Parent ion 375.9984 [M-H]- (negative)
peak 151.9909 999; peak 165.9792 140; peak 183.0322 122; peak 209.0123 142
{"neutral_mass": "377.0059", "formula": "C16H12ClN3O2S2", "fragments": "209.0123 C9H6ClN2O2-, 183.0322 C8H8ClN2O-, 165.9792 C7H4NS2-, 151.9909 C7H3ClNO-", "smiles": "CNC(=O)c1ccc(Cl)c(NC(=O)c2csc(-c3cccs3)n2)c1", "name": "N-[2-chloro-5-(methylcarbamoyl)phenyl]-2-(thiophen-2-yl)-1,3-thiazole-4-carboxamide", "instrument": "Bruker timsTOF Pro 2", "collision_energy": "40 eV", "ccs": "192.4"}
